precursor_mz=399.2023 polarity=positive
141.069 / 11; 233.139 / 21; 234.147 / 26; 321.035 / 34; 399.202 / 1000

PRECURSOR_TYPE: [M+H]+
Neutral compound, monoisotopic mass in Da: 398.1954
What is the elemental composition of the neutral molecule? C21H26N4O4
Candidate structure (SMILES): CC1CCN(c2cc(NC(=O)COc3ccc(C(C)=O)cc3OC)ncn2)CC1
Which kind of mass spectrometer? Orbitrap ID-X
Collision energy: 20% (normalized)
